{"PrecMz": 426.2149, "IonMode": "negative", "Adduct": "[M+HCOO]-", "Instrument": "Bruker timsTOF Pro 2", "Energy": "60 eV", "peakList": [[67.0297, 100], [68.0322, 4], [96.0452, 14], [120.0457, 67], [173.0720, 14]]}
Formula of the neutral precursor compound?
C21H27N5O2
Substructures:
amide, urea, benzene ring, piperidine, imidazole
Molecular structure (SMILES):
N(C(=O)N1CCC(n2ccnc2)CC1)C1CCN(C(=O)c2ccccc2)CC1
